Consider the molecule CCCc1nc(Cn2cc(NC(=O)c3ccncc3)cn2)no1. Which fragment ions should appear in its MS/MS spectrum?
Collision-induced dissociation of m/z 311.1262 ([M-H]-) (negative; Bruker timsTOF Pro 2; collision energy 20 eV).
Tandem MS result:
TALL (over 30%): 111.0565	241.0848	214.0736
MEDIUM (5 to 30%): 311.1261	187.0628	257.1047	177.0785	284.1154
SHORT (up to 5%): 188.0940	186.0552	189.0792
CCS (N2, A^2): 181.2
